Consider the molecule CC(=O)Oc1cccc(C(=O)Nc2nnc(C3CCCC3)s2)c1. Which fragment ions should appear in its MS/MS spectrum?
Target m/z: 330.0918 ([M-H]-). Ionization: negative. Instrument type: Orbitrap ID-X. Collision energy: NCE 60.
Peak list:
strong (>30%): 161.0359 203.0466
medium (5-30%): 118.0300 [C7H4NO-]
weak (<5%): 93.0346 [C6H5O-] 160.0281
